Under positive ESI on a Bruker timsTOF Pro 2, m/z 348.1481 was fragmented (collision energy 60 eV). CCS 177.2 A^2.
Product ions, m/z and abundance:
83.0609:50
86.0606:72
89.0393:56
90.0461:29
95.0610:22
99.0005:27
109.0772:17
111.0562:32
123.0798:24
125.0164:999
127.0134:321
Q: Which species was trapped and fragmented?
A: [M+H]+
Q: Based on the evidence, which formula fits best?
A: C18H22ClN3O2
Q: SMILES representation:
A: CC(Cc1cccc(Cl)c1)C(=O)N1CCOC(c2cnn(C)c2)C1
